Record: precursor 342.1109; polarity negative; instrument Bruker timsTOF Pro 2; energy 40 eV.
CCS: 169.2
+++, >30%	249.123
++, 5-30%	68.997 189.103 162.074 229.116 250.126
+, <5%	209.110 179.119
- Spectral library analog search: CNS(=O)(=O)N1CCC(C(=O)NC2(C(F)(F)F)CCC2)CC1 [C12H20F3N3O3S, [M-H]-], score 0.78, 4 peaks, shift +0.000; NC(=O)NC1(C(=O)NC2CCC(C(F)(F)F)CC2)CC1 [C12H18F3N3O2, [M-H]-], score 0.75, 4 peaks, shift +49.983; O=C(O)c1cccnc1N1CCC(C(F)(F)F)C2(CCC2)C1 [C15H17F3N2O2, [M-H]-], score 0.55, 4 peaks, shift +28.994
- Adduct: [M-H]-
- Which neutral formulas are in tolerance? C12H20F3N3O3S (+1.3 ppm), C12H18ClN7O3 (+6.4 ppm), C11H26N3O3PS2 (+8.3 ppm), C11H22FN3O6S (-9.2 ppm); 67 CHNOPSFCl formulas within 10 ppm
- What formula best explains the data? C12H20F3N3O3S
- Structure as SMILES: C(F)(F)(F)C(NC(=O)C1CCN(S(=O)(=O)NC)CC1)C1CC1
- Proper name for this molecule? N-(1-cyclopropyl-2,2,2-trifluoroethyl)-1-(methylsulfamoyl)piperidine-4-carboxamide
